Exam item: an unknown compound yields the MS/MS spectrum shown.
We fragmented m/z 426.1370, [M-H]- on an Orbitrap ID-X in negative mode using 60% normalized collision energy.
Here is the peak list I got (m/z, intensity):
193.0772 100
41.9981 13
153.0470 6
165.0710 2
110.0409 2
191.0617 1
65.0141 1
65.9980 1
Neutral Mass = 427.1445
Precursor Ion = C24H17FN5O2-
Fragments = 193.0772 C13H9N2-, 153.0470 C7H6FN2O-, 41.9981 CNO-
Diagnostic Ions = 41.9981 = cyanate
Formula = C24H18FN5O2
Rdbe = 18
Groups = amide, nitrile, benzene ring, pyrazole, aryl fluoride
Smiles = N#CCCn1cc(C(=O)Nc2ccc(F)c(C(N)=O)c2)c(-c2cccc3ccccc23)n1
